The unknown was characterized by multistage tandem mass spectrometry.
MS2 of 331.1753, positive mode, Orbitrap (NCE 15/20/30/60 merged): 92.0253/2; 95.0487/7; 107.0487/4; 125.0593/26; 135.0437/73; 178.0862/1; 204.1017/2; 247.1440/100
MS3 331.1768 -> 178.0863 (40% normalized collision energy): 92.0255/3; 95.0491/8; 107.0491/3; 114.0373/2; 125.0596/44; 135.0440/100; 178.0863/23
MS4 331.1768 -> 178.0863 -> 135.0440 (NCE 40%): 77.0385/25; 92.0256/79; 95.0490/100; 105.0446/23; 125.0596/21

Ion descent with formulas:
C17H23N4O3+ -(C7H11N3O)-> C10H12NO2+ -(C2H5N)-> C8H7O2+
Q: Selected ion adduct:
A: [M+H]+
Q: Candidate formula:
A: C17H22N4O3
Q: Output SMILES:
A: COc1cccc(C(=O)N2CCN(C(C)c3nc(C)no3)CC2)c1
